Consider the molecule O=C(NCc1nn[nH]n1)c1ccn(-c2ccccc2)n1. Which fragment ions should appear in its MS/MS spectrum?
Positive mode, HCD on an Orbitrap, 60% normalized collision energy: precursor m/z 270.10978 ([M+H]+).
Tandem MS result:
strong (>30%): 116.04929 189.06587
medium (5-30%): 89.03837 91.05402 95.04896 96.05540 [C4H6N3+] 129.06975 134.05988 142.05246 [C9H6N2+] 143.06030 [C9H7N2+] 171.05541 [C10H7N2O+]
weak (<5%): 104.04926 115.05412 117.05720 128.06187 170.07130 [C10H8N3+]
